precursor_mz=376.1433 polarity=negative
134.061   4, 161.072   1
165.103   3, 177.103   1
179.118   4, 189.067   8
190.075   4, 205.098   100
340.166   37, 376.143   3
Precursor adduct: [M+Cl]-
Molecular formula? C19H23N3O3
Identify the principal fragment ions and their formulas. 340.166 C19H22N3O3-, 205.098 C11H13N2O2-, 189.067 C10H9N2O2-
Which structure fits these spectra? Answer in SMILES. CC(=O)c1cccc(NC(=O)Cn2c(C)nc(C(C)(C)C)cc2=O)c1
Instrument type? Orbitrap ID-X, MSn scans merged into one pseudo-MS2
Energy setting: merged NCE 15/20/40/60
